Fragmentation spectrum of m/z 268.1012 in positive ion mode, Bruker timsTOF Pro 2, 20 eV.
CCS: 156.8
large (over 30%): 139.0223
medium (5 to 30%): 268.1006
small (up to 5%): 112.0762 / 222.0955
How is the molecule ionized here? [M+H]+. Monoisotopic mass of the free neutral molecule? 267.0929. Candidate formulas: C13H17NO3S (+3.8 ppm), C12H20Cl2FN (-6.6 ppm), C8H15F2N5OS (-9.8 ppm); 18 CHNOPSFCl formulas within 10 ppm. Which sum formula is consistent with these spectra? C13H17NO3S. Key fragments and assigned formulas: 222.0955 C12H16NOS+; 139.0223 C7H7OS+. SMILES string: CCc1ccsc1C(=O)N1CCC(C)(C(=O)O)C1.
